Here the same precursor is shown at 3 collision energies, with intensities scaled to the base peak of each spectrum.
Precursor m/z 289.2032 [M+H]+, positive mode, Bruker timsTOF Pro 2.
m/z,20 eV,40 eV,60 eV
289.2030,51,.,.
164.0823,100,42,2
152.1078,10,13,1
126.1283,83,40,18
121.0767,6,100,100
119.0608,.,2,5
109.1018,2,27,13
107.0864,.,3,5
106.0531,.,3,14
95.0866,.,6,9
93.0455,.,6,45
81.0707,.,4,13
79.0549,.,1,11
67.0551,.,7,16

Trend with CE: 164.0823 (C8H10N3O+) dominant early, 121.0767 (C7H9N2+) dominant late.
formula	C16H24N4O
smiles	Cc1nccnc1CCNC(=O)N1CC2CCCCC2C1
name	N-[2-(3-methylpyrazin-2-yl)ethyl]-octahydro-1H-isoindole-2-carboxamide
